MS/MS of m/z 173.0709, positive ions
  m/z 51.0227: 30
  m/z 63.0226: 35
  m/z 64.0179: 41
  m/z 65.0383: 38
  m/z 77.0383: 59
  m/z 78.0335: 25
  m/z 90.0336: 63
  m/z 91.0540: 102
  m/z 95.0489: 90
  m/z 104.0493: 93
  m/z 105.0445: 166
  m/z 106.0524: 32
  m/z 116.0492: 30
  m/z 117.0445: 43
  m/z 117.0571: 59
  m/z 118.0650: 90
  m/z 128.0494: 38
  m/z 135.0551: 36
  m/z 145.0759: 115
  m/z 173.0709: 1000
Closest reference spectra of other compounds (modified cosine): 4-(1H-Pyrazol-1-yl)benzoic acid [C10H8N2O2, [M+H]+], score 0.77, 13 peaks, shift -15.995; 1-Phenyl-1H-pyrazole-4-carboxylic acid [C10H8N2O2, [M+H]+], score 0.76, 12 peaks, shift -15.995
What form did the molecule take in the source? [M+H-H2O]+
Neutral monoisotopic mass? 190.0742
Formula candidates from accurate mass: C10H10N2O2 (-0.2 ppm), C5H11ClN6 (+4.3 ppm)
Which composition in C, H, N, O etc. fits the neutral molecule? C10H10N2O2
Q: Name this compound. 2,4-dimethylpyrrolo[1,2-a]pyrimidine-8-carboxylic acid
SMILES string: Cc1cc(C)n2ccc(C(=O)O)c2n1
Instrument: Orbitrap ID-X
Which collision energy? stepped or merged NCE 20/45/60
